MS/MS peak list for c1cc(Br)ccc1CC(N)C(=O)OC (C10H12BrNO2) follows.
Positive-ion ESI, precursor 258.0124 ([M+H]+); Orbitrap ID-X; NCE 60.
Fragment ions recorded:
strong (>30%): 118.0648 [C8H8N+] 119.0726 [C8H9N+]
medium (5-30%): 197.9912 [C8H9BrN+]
weak (<5%): 91.0539 [C7H7+] 92.0617 [C7H8+] 198.9753 [C8H8BrO+]
